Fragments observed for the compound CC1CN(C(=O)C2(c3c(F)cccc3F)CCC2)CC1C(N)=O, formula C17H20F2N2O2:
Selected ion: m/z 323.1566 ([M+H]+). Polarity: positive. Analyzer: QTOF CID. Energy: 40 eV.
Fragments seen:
High (>30%): 127.0366 [C7H5F2+] 167.0675 [C10H9F2+]
Mid (5-30%): 139.0363 [C8H5F2+]
Low (<5%): 112.0766 [C6H10NO+] 147.0615
Collision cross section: 166.5
